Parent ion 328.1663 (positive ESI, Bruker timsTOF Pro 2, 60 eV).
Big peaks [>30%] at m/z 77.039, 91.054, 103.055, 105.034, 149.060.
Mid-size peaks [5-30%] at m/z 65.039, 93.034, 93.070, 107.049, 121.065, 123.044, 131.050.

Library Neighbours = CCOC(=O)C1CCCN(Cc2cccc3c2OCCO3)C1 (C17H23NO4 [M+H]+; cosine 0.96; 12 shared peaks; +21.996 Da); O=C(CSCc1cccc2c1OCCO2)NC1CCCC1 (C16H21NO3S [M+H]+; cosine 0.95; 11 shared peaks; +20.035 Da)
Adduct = [M+H]+
Candidate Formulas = C13H24F3N3OS (-0.6 ppm), C18H21N3O3 (+2.2 ppm), C17H26ClNO3 (-3.4 ppm), C13H22ClN7O (+4.9 ppm), C16H20F3N3O (+9.7 ppm); 36 CHNOPSFCl formulas within 10 ppm
Formula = C18H21N3O3
Precursor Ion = C18H22N3O3+
Fragments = 149.060 C9H9O2+, 105.034 C7H5O+, 103.055 C8H7+, 91.054 C7H7+, 77.039 C6H5+
Smiles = CCOc1ncnc2c1CN(Cc1cccc3c1OCCO3)CC2
